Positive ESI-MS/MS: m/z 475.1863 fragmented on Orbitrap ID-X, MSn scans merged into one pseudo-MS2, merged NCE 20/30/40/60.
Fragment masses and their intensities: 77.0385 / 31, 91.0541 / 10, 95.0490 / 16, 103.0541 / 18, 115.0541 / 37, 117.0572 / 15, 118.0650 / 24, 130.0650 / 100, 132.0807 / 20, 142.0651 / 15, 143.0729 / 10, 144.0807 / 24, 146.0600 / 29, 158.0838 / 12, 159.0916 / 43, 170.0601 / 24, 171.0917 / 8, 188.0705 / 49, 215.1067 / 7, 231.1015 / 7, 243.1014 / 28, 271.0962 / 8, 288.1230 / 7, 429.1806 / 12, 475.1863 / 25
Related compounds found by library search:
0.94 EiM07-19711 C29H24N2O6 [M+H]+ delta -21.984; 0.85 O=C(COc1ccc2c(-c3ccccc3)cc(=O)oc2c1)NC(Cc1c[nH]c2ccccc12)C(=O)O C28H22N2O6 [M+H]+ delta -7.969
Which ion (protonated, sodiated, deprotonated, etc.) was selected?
[M+H]+
Candidate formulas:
C27H26N2O6 (-0.1 ppm), C18H33F6O3PS (-0.4 ppm), C13H31F4N6O4PS (-2.3 ppm), C17H28Cl2N10O2 (+3.5 ppm); 142 CHNOPSFCl formulas within 5 ppm
Candidate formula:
C27H26N2O6
What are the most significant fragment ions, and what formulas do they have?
188.0705 C11H10NO2+, 159.0916 C10H11N2+, 130.0650 C9H8N+
Q: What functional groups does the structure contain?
carboxylic acid, amide, benzene ring, indole
Annotation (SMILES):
Cc1cc(OCC(=O)NC(Cc2c[nH]c3ccccc23)C(=O)O)c2c3c(c(=O)oc2c1)CCCC3
Identified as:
EiM07-17269
